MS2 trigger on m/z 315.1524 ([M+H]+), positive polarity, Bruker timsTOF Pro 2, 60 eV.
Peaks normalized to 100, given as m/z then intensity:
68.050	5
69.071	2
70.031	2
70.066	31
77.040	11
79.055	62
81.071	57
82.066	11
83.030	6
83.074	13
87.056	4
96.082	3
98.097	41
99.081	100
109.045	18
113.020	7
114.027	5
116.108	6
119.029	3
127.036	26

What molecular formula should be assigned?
C15H20F2N2O3
Structure, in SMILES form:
CC(NC(=O)NCCOc1ccc(F)c(F)c1)C1CCCO1
